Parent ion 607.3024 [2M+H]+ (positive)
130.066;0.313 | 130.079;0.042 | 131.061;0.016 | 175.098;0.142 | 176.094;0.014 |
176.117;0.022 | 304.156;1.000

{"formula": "C18H17N5", "fragments": "304.156 C18H18N5+; 175.098 C9H11N4+; 130.066 C9H8N+", "smiles": "c1(-c2cccc(NCc3cccc4cc[nH]c34)c2)nncn1C", "instrument": "Bruker timsTOF Pro 2", "collision_energy": "20/40/60 eV combined", "ccs": "287.2"}
